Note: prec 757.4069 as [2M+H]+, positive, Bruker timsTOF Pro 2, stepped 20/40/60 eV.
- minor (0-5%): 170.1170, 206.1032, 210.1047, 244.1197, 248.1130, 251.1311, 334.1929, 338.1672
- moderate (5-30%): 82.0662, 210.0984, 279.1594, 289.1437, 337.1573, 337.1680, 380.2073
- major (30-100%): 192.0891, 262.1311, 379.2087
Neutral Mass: 378.2016
Formula: C17H26N6O4
Precursor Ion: C34H53N12O8+
Smiles: CC(C)OCC(=O)NCC1(C)CN(c2nc3c(cnn3C)c(=O)[nH]2)CCO1
